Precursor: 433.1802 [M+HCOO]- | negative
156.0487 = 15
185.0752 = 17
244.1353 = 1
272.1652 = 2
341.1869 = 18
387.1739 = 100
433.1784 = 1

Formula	C21H28N2O3S
Neutral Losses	CH2O2 (formic acid from the adduct) to 387.1739
Rdbe	9
Smiles	COc1ccc2c(c1)CCCC2CC(=O)N1CSCC1C(=O)NCC1CC1
Instrument	Bruker timsTOF Pro 2
Collision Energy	20 eV
Ccs	201.2
